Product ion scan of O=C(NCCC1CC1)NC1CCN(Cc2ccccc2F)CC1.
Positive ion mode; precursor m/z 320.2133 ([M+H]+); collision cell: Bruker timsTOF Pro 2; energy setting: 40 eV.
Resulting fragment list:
# 0-5%
138.0721 [C8H9FN+] 195.1497 [C11H19N2O+]
# 5-30%
192.1191 [C12H15FN+] 235.1246 [C13H16FN2O+]
# 30-100%
109.0456 [C7H6F+]
